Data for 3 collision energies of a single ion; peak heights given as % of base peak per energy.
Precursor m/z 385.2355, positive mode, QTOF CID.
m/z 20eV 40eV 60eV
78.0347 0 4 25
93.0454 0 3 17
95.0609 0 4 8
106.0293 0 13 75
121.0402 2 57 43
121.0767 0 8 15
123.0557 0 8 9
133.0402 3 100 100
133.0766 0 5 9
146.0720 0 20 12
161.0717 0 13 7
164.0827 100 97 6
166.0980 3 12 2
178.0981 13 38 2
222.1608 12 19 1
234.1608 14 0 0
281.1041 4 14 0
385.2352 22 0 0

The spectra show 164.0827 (C8H10N3O+) as the strongest signal at low energy, with 133.0402 (C7H5N2O+) taking its place at high energy.
What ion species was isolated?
[M+H]+
Determine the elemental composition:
C20H28N6O2
Give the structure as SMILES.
CNC(=O)c1cccnc1NCC1CC(=O)N(C(C)(C)C)C1c1cnn(C)c1
